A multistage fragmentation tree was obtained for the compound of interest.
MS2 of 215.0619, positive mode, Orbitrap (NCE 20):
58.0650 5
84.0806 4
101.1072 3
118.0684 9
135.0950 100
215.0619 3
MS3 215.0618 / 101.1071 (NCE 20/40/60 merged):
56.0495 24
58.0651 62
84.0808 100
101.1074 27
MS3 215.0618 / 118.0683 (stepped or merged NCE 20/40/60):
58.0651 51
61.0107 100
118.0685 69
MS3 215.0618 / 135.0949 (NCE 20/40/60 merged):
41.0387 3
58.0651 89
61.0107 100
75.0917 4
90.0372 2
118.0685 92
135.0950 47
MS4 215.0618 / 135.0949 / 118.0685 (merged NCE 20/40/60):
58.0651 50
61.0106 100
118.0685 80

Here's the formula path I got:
C5H16N2O3PS+, minus H3O3PS gives C5H13N2+
C5H16N2O3PS+, minus H4NO3P gives C5H12NS+
C5H16N2O3PS+, minus HO3P gives C5H15N2S+, minus H3N gives C5H12NS+
1. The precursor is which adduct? [M+H]+
2. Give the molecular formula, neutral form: C5H15N2O3PS
3. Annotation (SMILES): NCCCNCCSP(=O)(O)O
4. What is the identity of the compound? amifostine
